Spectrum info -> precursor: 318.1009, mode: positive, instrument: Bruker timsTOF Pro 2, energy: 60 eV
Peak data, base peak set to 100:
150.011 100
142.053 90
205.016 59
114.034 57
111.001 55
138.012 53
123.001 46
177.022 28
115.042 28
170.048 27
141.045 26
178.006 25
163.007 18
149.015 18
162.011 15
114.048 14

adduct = [M+H]+
formula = C16H16ClN3O2
groups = amide, alcohol, benzene ring, piperidine, pyrrolidine, pyrazole, aryl chloride
smiles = O=C(c1cnn(-c2ccccc2Cl)c1)N1CC2CC2(CO)C1
